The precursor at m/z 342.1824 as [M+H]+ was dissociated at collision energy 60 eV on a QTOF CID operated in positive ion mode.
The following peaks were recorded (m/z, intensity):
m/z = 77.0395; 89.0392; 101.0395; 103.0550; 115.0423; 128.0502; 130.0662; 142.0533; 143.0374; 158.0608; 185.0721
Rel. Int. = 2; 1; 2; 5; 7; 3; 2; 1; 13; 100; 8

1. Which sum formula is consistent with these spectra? C19H23N3O3
2. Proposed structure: COc1ccc2nc(C(=O)N3CCNC(=O)C3CC(C)C)ccc2c1
